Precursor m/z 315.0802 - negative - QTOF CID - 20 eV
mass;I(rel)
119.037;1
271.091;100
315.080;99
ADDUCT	[M-H]-
NEUTRAL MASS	316.0882
CANDIDATE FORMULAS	C11H16F4N2O2S (+1.9 ppm), C16H16N2O3S (-2.2 ppm), C13H14F6O2 (-7.3 ppm); 64 CHNOPSFCl formulas within 10 ppm
FORMULA	C16H16N2O3S
FRAGMENTS	271.091 C15H15N2OS-
SMILES	O=C(O)c1cccc(C(=O)NC2(c3nccs3)CCCC2)c1
